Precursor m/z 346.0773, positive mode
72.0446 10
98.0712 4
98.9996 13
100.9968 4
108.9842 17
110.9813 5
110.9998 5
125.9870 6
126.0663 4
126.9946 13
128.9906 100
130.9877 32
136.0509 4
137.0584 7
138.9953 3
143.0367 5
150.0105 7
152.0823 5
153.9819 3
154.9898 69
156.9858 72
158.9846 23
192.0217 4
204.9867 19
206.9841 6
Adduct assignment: [M+H]+
Formulas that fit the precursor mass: C14H14ClF2N3O3 (+2.5 ppm), C19H17Cl2NO (+3.8 ppm), C14H14ClF6N (-5.4 ppm); 92 CHNOPSFCl formulas within 10 ppm
Formula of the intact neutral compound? C14H14ClF2N3O3
What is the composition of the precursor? C14H15ClF2N3O3+
What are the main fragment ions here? 204.9867 C8H4ClF2O2+; 154.9898 C7H4ClO2+; 152.0823 C7H10N3O+; 128.9906 C6H3ClF+; 126.9946 C6H4ClO+; 110.9998 C6H4Cl+; 108.9842 C6H2Cl+; 98.9996 C5H4Cl+
Elucidated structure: COc1c(NC(=O)c2cc(Cl)ccc2OC(F)F)c(C)nn1C
Instrument: Bruker timsTOF Pro 2
Collision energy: 60 eV
CCS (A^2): 176.1
